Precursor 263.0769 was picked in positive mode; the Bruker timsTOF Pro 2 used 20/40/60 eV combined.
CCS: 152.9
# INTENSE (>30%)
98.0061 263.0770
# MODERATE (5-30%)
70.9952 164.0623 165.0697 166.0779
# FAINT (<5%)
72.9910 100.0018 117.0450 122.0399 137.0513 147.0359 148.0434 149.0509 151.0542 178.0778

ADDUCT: [M+H]+
FORMULA: C12H11FN4S
SMILES: c1ccc(F)c2nc(NCc3cscn3)n(C)c12
